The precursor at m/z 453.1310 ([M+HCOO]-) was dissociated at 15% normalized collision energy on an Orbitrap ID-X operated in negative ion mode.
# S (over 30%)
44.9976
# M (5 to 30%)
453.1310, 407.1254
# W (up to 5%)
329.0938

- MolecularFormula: C21H25ClO6
- What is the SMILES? CCOc1ccc(Cc2cc(C3OC(CO)C(O)C(O)C3O)ccc2Cl)cc1
- Compound: Dapagliflozin
